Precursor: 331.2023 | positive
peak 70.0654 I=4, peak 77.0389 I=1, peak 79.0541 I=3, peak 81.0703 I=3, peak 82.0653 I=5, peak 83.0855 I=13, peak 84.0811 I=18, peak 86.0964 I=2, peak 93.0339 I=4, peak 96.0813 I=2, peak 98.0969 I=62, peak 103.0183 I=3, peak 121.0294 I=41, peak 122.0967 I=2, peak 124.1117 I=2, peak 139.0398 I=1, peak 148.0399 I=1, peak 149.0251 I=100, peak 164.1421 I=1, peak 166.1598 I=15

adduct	[M+H]+
neutral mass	330.1943
formula	C19H26N2O3
precursor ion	C19H27N2O3+
fragments	149.0251 C8H5O3+; 121.0294 C7H5O2+; 98.0969 C6H12N+
diagnostic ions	84.0811 = tetrahydropyridinium (piperidine type)
name	4-{[1-(cyclopentylmethyl)piperidin-4-yl]carbamoyl}benzoic acid
smiles	C(=O)(O)c1ccc(C(=O)NC2CCN(CC3CCCC3)CC2)cc1
instrument	Bruker timsTOF Pro 2
collision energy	60 eV
ccs	186.8
